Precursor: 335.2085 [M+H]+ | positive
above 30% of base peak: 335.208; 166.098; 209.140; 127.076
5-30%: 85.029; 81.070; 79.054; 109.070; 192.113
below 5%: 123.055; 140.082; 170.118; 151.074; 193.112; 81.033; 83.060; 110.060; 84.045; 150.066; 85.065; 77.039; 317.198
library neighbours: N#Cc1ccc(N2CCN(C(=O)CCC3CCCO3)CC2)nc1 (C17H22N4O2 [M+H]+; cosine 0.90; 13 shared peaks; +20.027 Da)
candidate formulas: C17H26N4O3 (+2.2 ppm), C15H28F2N4S (+2.8 ppm), C15H23FN8 (-5.2 ppm), C11H27N8O2P (+5.3 ppm), C17H29ClF2N2 (+7.5 ppm); 20 CHNOPSFCl formulas within 10 ppm
formula: C17H26N4O3
fragments: 209.140 C10H17N4O+; 192.113 C10H14N3O+; 166.098 C8H12N3O+; 127.076 C7H11O2+; 123.055 C6H7N2O+; 85.029 C4H5O2+; 81.070 C6H9+; 79.054 C6H7+
rdbe: 7
smiles: C1CN(C(=O)CCC2CCCO2)CCN1c1nc(C)cc(OC)n1
instrument: Bruker timsTOF Pro 2
collision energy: stepped 20/40/60 eV
ccs: 179.4
